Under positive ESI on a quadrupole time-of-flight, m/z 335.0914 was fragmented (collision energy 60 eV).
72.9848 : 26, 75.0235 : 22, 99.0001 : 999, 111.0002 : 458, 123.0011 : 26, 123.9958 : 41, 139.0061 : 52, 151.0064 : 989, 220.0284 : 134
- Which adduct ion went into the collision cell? [M+H]+
- Possible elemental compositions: C15H15ClN4O3 (+2.6 ppm), C10H17F3N2O5S (+9.3 ppm), C13H14ClF3N4O (+9.9 ppm); 98 CHNOPSFCl formulas within 10 ppm
- What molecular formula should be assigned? C15H15ClN4O3
- Molecular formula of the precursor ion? C15H16ClN4O3+
- Product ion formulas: 220.0284 C10H7ClN3O+, 111.0002 C6H4Cl+
- SMILES: Cc1nc(C(=O)N(CC(=O)O)C2CC2)nn1-c1ccc(Cl)cc1
